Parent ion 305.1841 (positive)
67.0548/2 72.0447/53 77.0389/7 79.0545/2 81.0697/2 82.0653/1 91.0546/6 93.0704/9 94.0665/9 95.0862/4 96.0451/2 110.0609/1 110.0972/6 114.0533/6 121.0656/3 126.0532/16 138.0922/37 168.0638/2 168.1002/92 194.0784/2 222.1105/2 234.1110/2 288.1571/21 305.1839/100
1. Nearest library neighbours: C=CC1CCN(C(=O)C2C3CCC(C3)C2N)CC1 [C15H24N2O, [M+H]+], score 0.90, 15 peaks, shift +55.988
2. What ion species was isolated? [M+H]+
3. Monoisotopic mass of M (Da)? 304.1762
4. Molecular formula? C15H23F3N2O
5. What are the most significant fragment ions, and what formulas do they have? 168.1002 C7H13F3N+, 138.0922 C8H12NO+, 72.0447 C3H6NO+
6. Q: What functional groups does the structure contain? amide, primary amine, trifluoromethyl
7. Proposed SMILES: NC1C2CCC(C2)C1C(=O)N(CCC(F)(F)F)CC1CC1
8. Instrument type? Bruker timsTOF Pro 2
9. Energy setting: stepped 20/40/60 eV
10. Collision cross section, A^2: 166.9
